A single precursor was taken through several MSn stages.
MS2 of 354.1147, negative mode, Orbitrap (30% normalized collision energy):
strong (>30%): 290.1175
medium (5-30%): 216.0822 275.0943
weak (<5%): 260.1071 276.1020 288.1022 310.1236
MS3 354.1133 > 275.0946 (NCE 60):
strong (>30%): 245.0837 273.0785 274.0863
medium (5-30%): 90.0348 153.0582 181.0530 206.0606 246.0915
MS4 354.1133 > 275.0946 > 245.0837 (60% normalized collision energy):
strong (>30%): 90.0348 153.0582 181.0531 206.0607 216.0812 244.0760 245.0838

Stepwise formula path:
C20H17FNO4- -(C2H4FO2)-> C18H13NO2- -(CH2O)-> C17H11NO-
Ion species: [M-H]-
Which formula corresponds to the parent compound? C20H18FNO4
What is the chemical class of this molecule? Biphenyls and derivatives
Chemical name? Vidofludimus
Resolved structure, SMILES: COc1cccc(-c2ccc(NC(=O)C3=C(C(=O)O)CCC3)c(F)c2)c1
